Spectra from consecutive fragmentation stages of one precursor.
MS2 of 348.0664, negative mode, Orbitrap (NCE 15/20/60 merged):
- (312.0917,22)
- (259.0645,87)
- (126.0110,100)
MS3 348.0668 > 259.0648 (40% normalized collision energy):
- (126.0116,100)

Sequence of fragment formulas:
C17H16Cl2N3O- -(C3H4ClN)-> C14H12ClN2O-
1. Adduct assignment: [M+Cl]-
2. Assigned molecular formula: C17H16ClN3O
3. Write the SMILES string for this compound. N#CCCN(Cc1ccccc1)C(=O)Nc1ccc(Cl)cc1
